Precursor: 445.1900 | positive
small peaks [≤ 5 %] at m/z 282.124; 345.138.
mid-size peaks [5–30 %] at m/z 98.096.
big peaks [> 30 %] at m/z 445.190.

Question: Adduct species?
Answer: [M+H]+
Question: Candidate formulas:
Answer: C22H28N4O4S (-0.9 ppm), C19H26F2N4O6 (+1.5 ppm), C19H26F6N2O3 (-4.6 ppm); 98 CHNOPSFCl formulas within 5 ppm
Question: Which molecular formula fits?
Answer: C22H28N4O4S
Question: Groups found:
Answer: lactam; sulfonamide; benzene ring; pyrazole
Question: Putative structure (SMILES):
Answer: CCc1nn2c(c1-c1ccc(C)c(S(=O)(=O)N3CCCCCC3)c1)NC(=O)CCC2=O
Question: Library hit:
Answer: 3-[3-(AZEPANE-1-SULFONYL)-4-METHYLPHENYL]-2-ETHYL-4H,5H,6H,7H,8H-PYRAZOLO[1,5-A][1,3]DIAZEPINE-5,8-DIONE
Question: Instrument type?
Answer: Orbitrap ID-X
Question: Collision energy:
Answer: NCE 20%
